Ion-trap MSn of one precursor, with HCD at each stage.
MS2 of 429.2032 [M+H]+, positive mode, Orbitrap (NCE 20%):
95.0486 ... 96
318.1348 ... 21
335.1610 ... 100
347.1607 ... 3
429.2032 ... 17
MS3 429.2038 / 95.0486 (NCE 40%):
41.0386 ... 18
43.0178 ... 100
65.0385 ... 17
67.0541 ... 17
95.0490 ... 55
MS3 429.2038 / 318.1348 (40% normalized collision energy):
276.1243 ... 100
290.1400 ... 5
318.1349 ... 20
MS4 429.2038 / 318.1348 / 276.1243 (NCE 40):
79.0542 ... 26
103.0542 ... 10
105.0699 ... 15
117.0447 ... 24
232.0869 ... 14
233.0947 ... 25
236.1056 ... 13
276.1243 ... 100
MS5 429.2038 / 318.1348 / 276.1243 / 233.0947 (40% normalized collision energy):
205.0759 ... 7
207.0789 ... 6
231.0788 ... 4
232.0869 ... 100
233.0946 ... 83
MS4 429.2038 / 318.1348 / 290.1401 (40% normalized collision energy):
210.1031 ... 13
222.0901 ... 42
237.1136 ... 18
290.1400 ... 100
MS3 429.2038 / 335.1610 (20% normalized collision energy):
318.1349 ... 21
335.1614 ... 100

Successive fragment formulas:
C24H25N6O2+, minus C18H18N6O gives C6H7O+
C24H25N6O2+, minus C6H9NO gives C18H16N5O+, minus C2H2O gives C16H14N5+, minus CH3N2 gives C15H11N3+
C24H25N6O2+, minus C6H9NO gives C18H16N5O+, minus CO gives C17H16N5+
C24H25N6O2+, minus C6H6O gives C18H19N6O+
{"formula": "C24H24N6O2", "smiles": "Cc1ccc(CNC(=O)CCc2nnc3c4cc(-c5ccc(C)c(C)c5)nn4ccn23)o1"}
